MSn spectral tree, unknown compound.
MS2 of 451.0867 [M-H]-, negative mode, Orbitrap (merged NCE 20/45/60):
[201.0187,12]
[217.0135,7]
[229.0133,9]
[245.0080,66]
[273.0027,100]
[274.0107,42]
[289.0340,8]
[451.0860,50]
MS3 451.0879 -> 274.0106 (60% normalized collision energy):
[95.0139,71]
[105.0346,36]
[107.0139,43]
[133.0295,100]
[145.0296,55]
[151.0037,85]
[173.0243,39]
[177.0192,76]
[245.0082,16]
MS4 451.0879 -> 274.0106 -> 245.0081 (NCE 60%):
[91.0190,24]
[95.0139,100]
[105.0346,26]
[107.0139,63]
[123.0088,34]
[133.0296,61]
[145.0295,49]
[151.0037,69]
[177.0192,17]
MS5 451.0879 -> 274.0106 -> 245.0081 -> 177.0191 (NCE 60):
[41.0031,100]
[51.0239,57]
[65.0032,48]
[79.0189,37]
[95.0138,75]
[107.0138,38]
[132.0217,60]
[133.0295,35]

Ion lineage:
C20H19O12- -(C7H13O5)-> C13H6O7- -(CHO)-> C12H5O6-
formula: C20H20O12
class: 1-benzopyrans
smiles: COc1c(OC2OC(CO)C(O)C(O)C2O)cc(O)c2c(=O)c3c(O)ccc(O)c3oc12
